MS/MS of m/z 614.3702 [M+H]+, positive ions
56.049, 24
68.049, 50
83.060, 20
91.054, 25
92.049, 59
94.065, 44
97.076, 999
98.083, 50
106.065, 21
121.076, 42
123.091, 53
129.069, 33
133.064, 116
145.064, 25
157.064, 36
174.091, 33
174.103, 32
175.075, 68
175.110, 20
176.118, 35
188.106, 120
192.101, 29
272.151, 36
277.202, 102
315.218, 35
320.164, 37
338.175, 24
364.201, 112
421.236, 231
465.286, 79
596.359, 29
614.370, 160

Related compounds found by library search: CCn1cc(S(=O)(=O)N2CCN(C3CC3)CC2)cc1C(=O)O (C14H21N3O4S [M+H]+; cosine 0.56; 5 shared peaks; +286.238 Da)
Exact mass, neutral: 613.3628
Formula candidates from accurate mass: C36H47N5O4 (+0.2 ppm), C24H50F2N9O5P (-1.9 ppm), C30H48N9O3P (+1.9 ppm), C28H52Cl2F3N7 (+2.6 ppm), C23H51F4N7O5S (+3.4 ppm); 123 CHNOPSFCl formulas within 5 ppm
Predicted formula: C36H47N5O4
Fragment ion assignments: 465.286 C27H37N4O3+, 364.201 C22H26N3O2+, 277.202 C15H25N4O+, 188.106 C12H14NO+, 175.075 C11H11O2+, 133.064 C9H9O+, 97.076 C5H9N2+, 92.049 C6H6N+
Class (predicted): Organic acids and derivatives > Carboxylic acids and derivatives > Amino acids, peptides, and analogues
Structure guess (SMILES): CC(C)(C)NC(=O)C1CN(Cc2cccnc2)CCN1CC(O)CC(Cc1ccccc1)C(=O)NC1c2ccccc2CC1O
Identify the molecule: indinavir
MS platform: Orbitrap ID-X
Collision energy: merged NCE 20/30/60
